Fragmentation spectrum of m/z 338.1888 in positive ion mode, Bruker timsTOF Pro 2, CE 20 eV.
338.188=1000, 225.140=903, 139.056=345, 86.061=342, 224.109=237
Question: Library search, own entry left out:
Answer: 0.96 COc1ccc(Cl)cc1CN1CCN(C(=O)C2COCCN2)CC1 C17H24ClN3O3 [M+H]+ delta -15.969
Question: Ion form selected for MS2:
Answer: [M+H]+
Question: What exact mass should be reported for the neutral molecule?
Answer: 337.1802
Question: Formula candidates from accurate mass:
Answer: C15H29FNO4P (-0.9 ppm), C17H24FN3O3 (+4.0 ppm), C13H23N9S (+5.4 ppm), C15H32NO3PS (-7.5 ppm), C16H32ClNO2S (-8.0 ppm); 31 CHNOPSFCl formulas within 10 ppm
Question: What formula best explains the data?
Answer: C17H24FN3O3
Question: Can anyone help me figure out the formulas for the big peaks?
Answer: 225.140 C12H18FN2O+, 139.056 C8H8FO+, 86.061 C4H8NO+
Question: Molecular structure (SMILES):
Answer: C(c1cc(F)ccc1OC)N1CCN(C(=O)C2COCCN2)CC1
